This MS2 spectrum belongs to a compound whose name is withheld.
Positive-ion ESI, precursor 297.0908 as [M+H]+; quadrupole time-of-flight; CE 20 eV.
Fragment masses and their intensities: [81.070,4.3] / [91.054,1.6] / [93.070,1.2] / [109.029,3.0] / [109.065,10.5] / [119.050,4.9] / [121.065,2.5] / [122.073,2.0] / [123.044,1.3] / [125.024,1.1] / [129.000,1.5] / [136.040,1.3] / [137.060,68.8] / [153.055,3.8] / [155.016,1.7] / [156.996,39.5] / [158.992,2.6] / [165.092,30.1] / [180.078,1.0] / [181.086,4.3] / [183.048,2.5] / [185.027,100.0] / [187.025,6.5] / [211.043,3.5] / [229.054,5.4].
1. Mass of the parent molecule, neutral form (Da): 296.0831
2. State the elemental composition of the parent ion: C13H17N2O4S+
3. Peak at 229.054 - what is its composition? C10H13O4S+
4. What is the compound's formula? C13H16N2O4S
5. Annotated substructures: benzene ring; pyrazole
6. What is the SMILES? O(CC)c1ccc(OCC)c(S(=O)(=O)n2cccn2)c1
